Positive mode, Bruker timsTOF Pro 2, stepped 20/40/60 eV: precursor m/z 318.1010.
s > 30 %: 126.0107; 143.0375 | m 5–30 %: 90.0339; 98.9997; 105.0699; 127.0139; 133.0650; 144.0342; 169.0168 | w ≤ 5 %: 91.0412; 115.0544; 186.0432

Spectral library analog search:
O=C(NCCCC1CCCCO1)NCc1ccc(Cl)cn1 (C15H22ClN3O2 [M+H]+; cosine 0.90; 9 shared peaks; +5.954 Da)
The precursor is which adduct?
[M+H]+
Give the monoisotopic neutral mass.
317.0931
Formulas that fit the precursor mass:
C8H18Cl2FN7O (+1.0 ppm), C16H16ClN3O2 (+2.0 ppm), C22H11N3 (-5.0 ppm), C10H23NO6S2 (-9.3 ppm), C11H14ClF2N7 (-9.5 ppm); 55 CHNOPSFCl formulas within 10 ppm
Formula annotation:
C16H16ClN3O2
Key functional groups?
alcohol; urea; benzene ring; pyridine; aryl chloride
Enter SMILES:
O=C(NCc1ccc(Cl)cn1)NC1c2ccccc2CC1O
